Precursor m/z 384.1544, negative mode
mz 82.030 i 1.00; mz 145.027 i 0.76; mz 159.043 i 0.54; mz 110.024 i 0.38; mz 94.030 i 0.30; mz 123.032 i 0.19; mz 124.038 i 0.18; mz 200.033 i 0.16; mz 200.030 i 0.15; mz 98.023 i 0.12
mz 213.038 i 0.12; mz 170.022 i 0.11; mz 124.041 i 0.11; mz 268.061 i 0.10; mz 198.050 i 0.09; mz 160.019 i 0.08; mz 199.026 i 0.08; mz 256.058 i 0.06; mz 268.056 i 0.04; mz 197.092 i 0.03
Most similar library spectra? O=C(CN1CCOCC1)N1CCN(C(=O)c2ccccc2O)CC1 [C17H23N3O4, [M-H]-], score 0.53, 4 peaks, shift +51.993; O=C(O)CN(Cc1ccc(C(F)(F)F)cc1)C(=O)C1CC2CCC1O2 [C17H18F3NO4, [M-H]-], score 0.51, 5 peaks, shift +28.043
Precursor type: [M-H]-
Neutral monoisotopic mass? 385.1613
Molecular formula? C18H22F3N3O3
MS2 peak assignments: 159.043 C8H6F3-; 145.027 C7H4F3-; 110.024 C5H4NO2-
SMILES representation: CC(NC(=O)C1CC(=O)N(Cc2cccc(C(F)(F)F)c2)C1)C(=O)N(C)C
Molecule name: N,N-dimethyl-2-[(5-oxo-1-{[3-(trifluoromethyl)phenyl]methyl}pyrrolidin-3-yl)formamido]propanamide
MS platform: Bruker timsTOF Pro 2
Collision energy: 60 eV
Collision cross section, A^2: 187.4
